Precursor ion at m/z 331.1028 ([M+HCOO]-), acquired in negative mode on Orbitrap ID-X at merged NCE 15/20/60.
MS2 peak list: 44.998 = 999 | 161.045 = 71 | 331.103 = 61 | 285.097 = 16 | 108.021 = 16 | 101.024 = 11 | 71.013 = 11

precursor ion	C14H19O9-
formula	C13H18O7
class	Organic oxygen compounds / Organooxygen compounds
smiles	c1cc(OC2OC(CO)C(O)C(O)C2O)ccc1OC
name	Methylarbutin
